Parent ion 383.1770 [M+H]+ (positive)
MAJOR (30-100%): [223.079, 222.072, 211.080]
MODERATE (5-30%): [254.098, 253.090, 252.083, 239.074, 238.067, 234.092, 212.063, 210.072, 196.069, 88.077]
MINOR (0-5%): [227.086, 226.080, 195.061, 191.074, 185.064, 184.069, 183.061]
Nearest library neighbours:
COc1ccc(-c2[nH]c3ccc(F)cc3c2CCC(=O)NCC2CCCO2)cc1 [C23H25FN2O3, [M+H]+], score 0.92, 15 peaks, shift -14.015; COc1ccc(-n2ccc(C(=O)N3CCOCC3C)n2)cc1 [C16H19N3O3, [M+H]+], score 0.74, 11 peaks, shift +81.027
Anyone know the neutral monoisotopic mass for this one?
382.1693
From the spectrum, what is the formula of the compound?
C22H23FN2O3
Annotated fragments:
254.098 C16H13FNO+; 238.067 C15H9FNO+; 223.079 C15H10FN+; 222.072 C15H9FN+; 211.080 C14H10FN+
What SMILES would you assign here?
COc1ccc(-c2[nH]c3ccc(F)cc3c2CCC(=O)N2CCOCC2)cc1
Instrument:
Bruker timsTOF Pro 2
Collision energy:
60 eV
CCS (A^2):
191.2
